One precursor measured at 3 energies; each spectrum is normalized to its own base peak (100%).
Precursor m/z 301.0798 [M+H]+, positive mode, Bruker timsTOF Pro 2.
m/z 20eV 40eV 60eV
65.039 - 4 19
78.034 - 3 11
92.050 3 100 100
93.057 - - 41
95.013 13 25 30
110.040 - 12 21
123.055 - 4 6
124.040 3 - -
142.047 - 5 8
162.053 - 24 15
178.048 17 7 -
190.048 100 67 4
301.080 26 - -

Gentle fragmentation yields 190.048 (C8H7F3NO+) as the main ion, while stronger fragmentation makes 92.050 (C6H6N+) the main ion.
1. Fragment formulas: 190.048 C8H7F3NO+; 178.048 C7H7F3NO+; 162.053 C7H7F3N+; 95.013 C5H3O2+; 93.057 C6H7N+; 92.050 C6H6N+; 78.034 C5H4N+
2. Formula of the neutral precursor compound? C13H11F3N2O3
3. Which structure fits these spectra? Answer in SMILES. O=C(NCc1cccnc1OCC(F)(F)F)c1ccoc1
